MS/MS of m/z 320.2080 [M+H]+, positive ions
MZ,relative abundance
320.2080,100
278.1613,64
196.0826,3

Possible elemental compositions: C16H25N5O2 (-0.3 ppm), C16H33NOS2 (+1.1 ppm), C11H26ClN9 (+2.4 ppm), C15H29NO6 (+3.9 ppm), C13H26FN5O3 (-3.9 ppm); 6 CHNOPSFCl formulas within 5 ppm. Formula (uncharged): C16H25N5O2. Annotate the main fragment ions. 278.1613 C13H20N5O2+. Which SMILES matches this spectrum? CC(C)n1c(NC2CCCCC2)nc2c1c(=O)n(C)c(=O)n2C. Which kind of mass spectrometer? Orbitrap ID-X. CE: 20% (normalized).
